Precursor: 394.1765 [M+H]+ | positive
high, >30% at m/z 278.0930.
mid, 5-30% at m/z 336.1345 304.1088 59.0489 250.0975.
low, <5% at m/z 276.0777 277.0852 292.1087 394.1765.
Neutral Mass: 393.1689
Candidate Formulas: C22H23N3O4 (+0.9 ppm), C19H24FN3O5 (-2.0 ppm), C15H20F5N7 (-2.1 ppm), C18H30F2NO2PS (-2.7 ppm), C17H24ClN7O2 (+3.1 ppm); 49 CHNOPSFCl formulas within 5 ppm
Formula: C22H23N3O4
Precursor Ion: C22H24N3O4+
Fragments: 336.1345 C19H18N3O3+, 304.1088 C18H14N3O2+, 278.0930 C16H12N3O2+, 276.0777 C16H10N3O2+, 250.0975 C15H12N3O+, 59.0489 C3H7O+
Groups: methoxy, aniline nitrogen, benzene ring, pyrimidine, alkyne
Name: Erlotinib
Smiles: C#Cc1cccc(Nc2ncnc3cc(OCCOC)c(OCCOC)cc23)c1
Instrument: Orbitrap ID-X
Collision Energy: NCE 45
